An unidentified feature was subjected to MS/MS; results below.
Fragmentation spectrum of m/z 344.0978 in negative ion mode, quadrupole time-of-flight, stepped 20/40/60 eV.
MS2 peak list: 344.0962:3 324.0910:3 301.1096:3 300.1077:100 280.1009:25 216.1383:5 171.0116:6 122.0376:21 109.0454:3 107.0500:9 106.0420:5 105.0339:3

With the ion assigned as [M-H]-, the free molecule has mass 344.0978 + 1.0073 = 345.1051.
73 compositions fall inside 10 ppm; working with C15H20FNO5S (+1.3 ppm; RDBE 6).
Observed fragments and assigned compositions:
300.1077 C14H19FNO3S-, loss of carbon dioxide (CO2)
280.1009 C14H18NO3S-, loss of CHFO2
171.0116 C7H7O3S-, loss of C8H12FNO2
107.0500 C7H7O-, loss of C8H12FNO4S
106.0420 C7H6O-, loss of C8H13FNO4S
Fragment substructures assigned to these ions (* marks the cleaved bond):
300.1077 *c1cc(C)cc(S(=O)(=O)N2CC(C)C(C)(CO)C2)c1F
280.1009 *c1cc(C)cc(S(=O)(=O)N2CC(C)C(C)(CO)C2)c1*
Verdict: 2-fluoro-3-{[3-(hydroxymethyl)-3,4-dimethylpyrrolidin-1-yl]sulfonyl}-5-methylbenzoic acid, formula C15H20FNO5S, SMILES Cc1cc(C(=O)O)c(F)c(S(=O)(=O)N2CC(C)C(C)(CO)C2)c1.
